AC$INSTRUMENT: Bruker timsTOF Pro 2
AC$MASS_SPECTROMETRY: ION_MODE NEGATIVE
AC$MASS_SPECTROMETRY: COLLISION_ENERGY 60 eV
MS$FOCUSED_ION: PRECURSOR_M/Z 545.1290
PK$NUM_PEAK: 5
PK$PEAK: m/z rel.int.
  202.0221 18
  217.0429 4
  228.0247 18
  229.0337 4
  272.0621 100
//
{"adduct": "[2M-H]-", "neutral_mass": "273.0684", "fragments": "272.0621 C12H10N5OS-", "formula": "C12H11N5OS", "rdbe": "10", "smiles": "Cc1csc2[nH]c(C=Cc3cnnn3C)nc(=O)c12"}
